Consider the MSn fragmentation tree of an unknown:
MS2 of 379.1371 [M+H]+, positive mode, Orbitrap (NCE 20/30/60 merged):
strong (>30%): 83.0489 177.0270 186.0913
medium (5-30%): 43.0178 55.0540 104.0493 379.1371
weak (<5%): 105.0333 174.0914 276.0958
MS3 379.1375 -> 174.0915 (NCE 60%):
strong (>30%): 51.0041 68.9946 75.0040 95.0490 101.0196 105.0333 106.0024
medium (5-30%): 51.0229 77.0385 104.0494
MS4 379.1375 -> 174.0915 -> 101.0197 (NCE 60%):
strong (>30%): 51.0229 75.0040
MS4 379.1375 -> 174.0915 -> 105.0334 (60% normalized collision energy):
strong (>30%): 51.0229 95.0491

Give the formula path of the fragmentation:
C18H18F3N4O2+ -(C7H6F3N3O)-> C11H12NO+
Molecular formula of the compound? C18H17F3N4O2. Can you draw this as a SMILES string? Cc1oc(-c2ccccc2)nc1CCNC(=O)c1cn(C)nc1C(F)(F)F.
